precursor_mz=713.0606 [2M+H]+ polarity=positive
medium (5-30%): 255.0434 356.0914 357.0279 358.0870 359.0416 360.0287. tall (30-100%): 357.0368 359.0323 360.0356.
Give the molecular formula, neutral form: C16H13BrN4O. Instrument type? Bruker timsTOF Pro 2. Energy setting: 20 eV. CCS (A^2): 242.4.
